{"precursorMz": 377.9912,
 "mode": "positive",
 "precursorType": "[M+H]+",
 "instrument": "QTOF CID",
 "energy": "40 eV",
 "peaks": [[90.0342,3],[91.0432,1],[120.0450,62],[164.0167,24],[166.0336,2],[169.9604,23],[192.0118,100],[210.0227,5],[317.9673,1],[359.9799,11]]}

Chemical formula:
C15H12BrN3O2S
Which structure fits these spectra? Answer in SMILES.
Cc1ccc(-c2nc(C(=O)Nc3ncc(Br)cc3C)cs2)o1
